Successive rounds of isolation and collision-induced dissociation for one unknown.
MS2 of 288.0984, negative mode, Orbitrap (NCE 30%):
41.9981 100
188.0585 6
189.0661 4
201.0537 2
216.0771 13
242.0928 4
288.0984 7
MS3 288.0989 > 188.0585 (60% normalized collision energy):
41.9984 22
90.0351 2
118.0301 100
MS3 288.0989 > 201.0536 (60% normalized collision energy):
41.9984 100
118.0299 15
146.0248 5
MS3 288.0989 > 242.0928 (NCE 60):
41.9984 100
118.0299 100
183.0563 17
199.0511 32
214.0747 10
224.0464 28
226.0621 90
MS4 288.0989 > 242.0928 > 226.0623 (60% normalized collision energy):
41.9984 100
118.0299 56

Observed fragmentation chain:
C14H14N3O4- -(C4H6NO2)-> C10H8N2O2-
C14H14N3O4- -(C4H7O2)-> C10H7N3O2-
C14H14N3O4- -(CH2O2)-> C13H12N3O2- -(CH4)-> C12H8N3O2-
Question: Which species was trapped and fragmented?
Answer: [M-H]-
Question: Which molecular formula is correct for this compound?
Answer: C14H15N3O4
Question: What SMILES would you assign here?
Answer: COc1cccc(-c2noc(N3CCCC3C(=O)O)n2)c1
